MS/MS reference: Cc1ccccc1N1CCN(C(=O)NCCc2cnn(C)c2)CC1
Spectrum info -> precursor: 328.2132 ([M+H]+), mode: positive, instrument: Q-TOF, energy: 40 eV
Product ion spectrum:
MINOR, ≤ 5 % at m/z 118.0653 [C8H8N+] / 174.1159 [C11H14N2+] / 160.1135 [C11H14N+] / 146.0965 [C10H12N+] / 91.0538 [C7H7+] / 117.0579 [C8H7N+].
MODERATE, 5–30 % at m/z 119.0730 [C8H9N+] / 203.1181 [C12H15N2O+] / 175.1227 [C11H15N2+] / 132.0812 [C9H10N+] / 109.0763 [C6H9N2+] / 120.0804 [C8H10N+].
MAJOR, > 30 % at m/z 134.0967 [C9H12N+] / 177.1389 [C11H17N2+].
Ion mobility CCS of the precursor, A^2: 172.2
